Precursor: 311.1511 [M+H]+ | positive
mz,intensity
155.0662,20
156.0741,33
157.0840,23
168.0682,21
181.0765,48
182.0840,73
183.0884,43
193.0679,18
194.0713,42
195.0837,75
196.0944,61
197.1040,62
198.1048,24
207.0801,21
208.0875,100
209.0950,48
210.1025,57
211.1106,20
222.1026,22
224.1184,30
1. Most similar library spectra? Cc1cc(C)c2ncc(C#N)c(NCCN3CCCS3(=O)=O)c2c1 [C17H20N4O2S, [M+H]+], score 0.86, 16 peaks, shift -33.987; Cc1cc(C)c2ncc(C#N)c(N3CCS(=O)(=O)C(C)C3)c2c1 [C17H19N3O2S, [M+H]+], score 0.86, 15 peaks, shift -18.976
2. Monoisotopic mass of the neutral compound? 310.1430
3. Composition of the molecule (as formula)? C17H18N4O2
4. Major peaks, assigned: 224.1184 C14H14N3+; 222.1026 C14H12N3+; 210.1025 C13H12N3+; 208.0875 C13H10N3+; 194.0713 C12H8N3+; 182.0840 C12H10N2+; 181.0765 C12H9N2+; 168.0682 C11H8N2+
5. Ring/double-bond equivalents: 11
6. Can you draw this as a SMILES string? Cc1cc(C)c2ncc(C#N)c(N3CCOC(C(N)=O)C3)c2c1
7. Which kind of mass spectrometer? Bruker timsTOF Pro 2
8. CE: 60 eV
9. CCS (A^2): 171.1
